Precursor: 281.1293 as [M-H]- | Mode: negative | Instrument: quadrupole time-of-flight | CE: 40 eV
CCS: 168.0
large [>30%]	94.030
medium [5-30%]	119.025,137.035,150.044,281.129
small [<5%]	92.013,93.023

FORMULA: C17H18N2O2
RDBE: 10
SMILES: O=C(c1cccnc1O)N1CCCC1Cc1ccccc1
NAME: 3-(2-benzylpyrrolidine-1-carbonyl)pyridin-2-ol
